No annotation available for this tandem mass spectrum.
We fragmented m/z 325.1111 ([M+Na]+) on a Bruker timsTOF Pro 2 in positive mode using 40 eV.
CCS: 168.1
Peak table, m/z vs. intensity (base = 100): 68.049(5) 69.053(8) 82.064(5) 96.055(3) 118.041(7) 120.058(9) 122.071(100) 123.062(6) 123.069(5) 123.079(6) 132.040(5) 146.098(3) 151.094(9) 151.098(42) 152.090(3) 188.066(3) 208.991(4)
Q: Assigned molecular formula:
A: C10H13F3N8
Q: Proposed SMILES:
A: C1CCN(Cc2nnnn2CC(F)(F)F)C1c1ncn[nH]1
